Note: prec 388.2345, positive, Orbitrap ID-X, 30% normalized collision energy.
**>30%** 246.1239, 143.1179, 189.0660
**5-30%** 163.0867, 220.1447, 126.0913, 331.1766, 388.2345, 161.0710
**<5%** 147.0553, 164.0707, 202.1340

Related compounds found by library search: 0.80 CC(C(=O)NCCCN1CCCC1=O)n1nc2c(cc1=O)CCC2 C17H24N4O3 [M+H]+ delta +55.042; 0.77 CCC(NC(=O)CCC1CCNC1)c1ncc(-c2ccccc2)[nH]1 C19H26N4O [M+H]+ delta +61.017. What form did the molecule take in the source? [M+H]+. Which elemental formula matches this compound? C20H29N5O3. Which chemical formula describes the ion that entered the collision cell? C20H30N5O3+. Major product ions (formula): 331.1766 C17H23N4O3+; 246.1239 C13H16N3O2+; 220.1447 C12H18N3O+; 189.0660 C10H9N2O2+; 163.0867 C9H11N2O+; 161.0710 C9H9N2O+; 143.1179 C7H15N2O+; 126.0913 C7H12NO+. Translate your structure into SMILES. Cn1cncc1C1C(C(=O)N2CCCC(CC(N)=O)C2)CCC(=O)N1C1CC1.
